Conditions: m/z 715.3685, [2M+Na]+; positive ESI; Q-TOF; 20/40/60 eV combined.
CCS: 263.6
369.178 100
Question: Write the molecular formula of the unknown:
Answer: C19H26N2O4
Question: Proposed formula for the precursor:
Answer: C38H52N4NaO8+
